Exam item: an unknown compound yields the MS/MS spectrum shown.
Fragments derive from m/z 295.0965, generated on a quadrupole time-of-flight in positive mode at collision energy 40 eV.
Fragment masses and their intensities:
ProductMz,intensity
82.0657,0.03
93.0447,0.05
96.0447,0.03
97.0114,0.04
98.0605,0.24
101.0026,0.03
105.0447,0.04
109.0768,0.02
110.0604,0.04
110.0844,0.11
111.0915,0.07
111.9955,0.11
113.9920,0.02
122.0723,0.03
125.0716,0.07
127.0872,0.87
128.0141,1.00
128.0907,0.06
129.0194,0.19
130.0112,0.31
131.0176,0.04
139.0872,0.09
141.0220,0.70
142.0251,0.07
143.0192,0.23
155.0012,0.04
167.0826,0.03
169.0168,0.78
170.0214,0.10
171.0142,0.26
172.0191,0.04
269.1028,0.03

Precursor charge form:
[M+H]+
Determine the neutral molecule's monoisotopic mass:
294.0884
Precursor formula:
C13H16ClN4O2+
For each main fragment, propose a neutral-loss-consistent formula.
169.0168 C7H6ClN2O+; 141.0220 C6H6ClN2+; 127.0872 C6H11N2O+; 111.9955 C5H3ClN+; 110.0844 C6H10N2+
Which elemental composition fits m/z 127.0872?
C6H11N2O+
What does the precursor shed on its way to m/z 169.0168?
C6H10N2O
What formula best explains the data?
C13H15ClN4O2
Calc. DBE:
8
Functional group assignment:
amide, pyridine, pyrazole, aryl chloride
Proposed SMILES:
c1(OCC(=O)Nc2ncccc2Cl)c(C)nn(C)c1C
